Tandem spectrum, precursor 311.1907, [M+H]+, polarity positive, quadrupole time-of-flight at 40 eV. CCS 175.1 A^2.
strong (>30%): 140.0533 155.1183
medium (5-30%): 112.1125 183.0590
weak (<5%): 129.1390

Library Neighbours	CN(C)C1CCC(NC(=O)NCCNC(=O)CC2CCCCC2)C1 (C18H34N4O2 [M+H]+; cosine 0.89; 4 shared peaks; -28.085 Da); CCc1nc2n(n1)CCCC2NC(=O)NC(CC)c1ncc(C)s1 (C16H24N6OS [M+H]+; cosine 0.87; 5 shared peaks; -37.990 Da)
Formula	C15H26N4OS
Fragments	183.0590 C8H11N2OS+; 155.1183 C8H15N2O+; 140.0533 C7H10NS+; 129.1390 C7H17N2+; 112.1125 C7H14N+
Rdbe	5
Smiles	C1(N(C)C)CCC(NC(=O)NCc2nc(C(C)C)cs2)C1
